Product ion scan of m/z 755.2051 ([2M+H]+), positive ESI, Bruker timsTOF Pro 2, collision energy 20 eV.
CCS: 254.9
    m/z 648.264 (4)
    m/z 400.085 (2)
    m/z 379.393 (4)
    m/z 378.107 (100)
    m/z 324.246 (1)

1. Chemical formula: C18H14F3N3O3
2. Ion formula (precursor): C36H29F6N6O6+
